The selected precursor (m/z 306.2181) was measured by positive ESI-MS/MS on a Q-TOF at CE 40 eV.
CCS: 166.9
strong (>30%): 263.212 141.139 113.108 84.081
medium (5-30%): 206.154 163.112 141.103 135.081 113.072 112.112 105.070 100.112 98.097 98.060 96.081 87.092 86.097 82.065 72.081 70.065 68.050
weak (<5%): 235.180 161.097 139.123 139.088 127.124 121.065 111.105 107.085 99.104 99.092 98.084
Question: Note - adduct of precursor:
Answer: [M+H]+
Question: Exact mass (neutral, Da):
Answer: 305.2103
Question: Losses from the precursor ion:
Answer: CHNO (isocyanic acid) to 263.212
Question: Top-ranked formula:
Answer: C17H27N3O2
Question: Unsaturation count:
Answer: 6
Question: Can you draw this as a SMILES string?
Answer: Cc1cccc(C)c1OCCCN1CCCN(C(N)=O)CC1
